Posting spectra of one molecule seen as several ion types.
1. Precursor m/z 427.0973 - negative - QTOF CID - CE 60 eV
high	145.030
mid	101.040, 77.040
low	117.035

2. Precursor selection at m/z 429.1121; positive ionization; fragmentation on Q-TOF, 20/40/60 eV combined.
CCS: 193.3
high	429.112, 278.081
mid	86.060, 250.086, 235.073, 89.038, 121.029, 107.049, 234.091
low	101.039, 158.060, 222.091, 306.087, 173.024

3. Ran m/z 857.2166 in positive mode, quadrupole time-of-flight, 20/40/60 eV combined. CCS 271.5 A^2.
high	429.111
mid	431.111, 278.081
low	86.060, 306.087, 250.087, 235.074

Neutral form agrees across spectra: 428.1046 from 427.0973 as [M-H]-, 428.1048 from 429.1121 as [M+H]+, 428.1047 from 857.2166 as [2M+H]+.
formula	C21H20N2O6S
fragments	from the [M-H]- precursor, 145.030 C9H5O2-; 117.035 C8H5O-; 101.040 C8H5-
smiles	Cc1ccc(NC(=O)c2cc(=O)c3ccccc3o2)cc1S(=O)(=O)N1CCOCC1
